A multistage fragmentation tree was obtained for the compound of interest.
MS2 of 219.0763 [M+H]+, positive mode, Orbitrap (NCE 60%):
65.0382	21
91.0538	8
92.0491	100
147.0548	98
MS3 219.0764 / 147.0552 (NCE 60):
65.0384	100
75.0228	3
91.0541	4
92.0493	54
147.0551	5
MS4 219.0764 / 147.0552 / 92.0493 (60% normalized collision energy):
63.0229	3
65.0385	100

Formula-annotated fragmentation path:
C11H11N2O3+, minus C3H4O2 gives C8H7N2O+, minus C2HNO gives C6H6N+
What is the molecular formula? C11H10N2O3. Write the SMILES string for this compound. O=C(O)CCn1ncc(=O)c2ccccc21. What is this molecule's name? 3-(4-oxocinnolin-1(4H)-yl)propanoic acid.
